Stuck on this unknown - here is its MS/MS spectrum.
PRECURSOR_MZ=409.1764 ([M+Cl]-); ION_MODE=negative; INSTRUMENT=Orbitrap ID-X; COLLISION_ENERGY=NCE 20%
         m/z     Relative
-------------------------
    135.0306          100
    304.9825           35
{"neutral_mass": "374.2066", "precursor_ion": "C18H26ClN6O3-", "formula": "C18H26N6O3", "rdbe": "9", "groups": "lactam, methoxy, pyrazole, pyrimidine", "smiles": "CCOc1cc(NCC2CC(=O)N(CCOC)C2c2cnn(C)c2)ncn1"}
